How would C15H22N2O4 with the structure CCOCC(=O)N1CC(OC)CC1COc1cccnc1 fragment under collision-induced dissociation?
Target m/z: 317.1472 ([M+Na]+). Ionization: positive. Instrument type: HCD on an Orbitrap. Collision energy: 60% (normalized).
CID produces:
over 30%: 177.027 | 5 to 30%: 82.065 83.049
